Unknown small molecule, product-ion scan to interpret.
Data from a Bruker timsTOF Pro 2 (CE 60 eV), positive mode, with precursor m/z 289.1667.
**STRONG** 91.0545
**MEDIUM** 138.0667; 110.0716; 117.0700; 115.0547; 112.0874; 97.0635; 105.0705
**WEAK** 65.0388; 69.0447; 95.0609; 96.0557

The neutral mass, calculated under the [M+H]+ assumption, is 289.1667 - 1.0073 = 288.1594 Da.
Within 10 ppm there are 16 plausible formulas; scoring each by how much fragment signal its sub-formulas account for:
C8H20N10S +0.4 ppm, 89%
C15H20N4O2 +2.8 ppm, 100%
C8H17FN10O +8.1 ppm, 100%
C10H18F2N8 -9.8 ppm, 95%
Coverage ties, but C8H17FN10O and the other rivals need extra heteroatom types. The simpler C15H20N4O2 is right (+2.8 ppm; RDBE 8).
Product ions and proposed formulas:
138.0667 C6H8N3O+, loss of C9H13NO
117.0700 C9H9+, loss of C6H12N4O2
115.0547 C9H7+, loss of C6H14N4O2
112.0874 C5H10N3+, loss of C10H11NO2
110.0716 C5H8N3+, loss of C10H13NO2
105.0705 C8H9+, loss of C7H12N4O2
91.0545 C7H7+, loss of C8H14N4O2; benzyl/tropylium
Structural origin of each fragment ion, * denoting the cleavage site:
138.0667 *C(=O)Nc1cc(C)n(C)n1
117.0700 *CC(*)Cc1ccccc1
115.0547 *CC(*)Cc1ccccc1
112.0874 *Nc1cc(C)n(C)n1
The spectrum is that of 3-(1,5-dimethyl-1H-pyrazol-3-yl)-1-[(2R)-1-hydroxy-3-phenylpropan-2-yl]urea, C15H20N4O2, SMILES Cc1cc(NC(=O)NC(CO)Cc2ccccc2)nn1C.
